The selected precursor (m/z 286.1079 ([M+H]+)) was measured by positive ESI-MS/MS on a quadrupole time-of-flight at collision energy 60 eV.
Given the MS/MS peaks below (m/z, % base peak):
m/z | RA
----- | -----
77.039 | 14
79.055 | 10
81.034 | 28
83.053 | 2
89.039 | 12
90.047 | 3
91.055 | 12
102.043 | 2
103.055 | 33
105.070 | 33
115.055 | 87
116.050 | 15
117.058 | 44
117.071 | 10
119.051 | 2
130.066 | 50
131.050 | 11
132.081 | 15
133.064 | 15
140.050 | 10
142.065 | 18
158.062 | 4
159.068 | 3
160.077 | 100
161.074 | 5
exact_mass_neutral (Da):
285.1001
What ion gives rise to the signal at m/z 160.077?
C10H10NO+
So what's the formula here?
C16H15NO4
Can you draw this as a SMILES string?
O=C(O)c1cccc2c1CN(C(=O)Cc1ccoc1)CC2
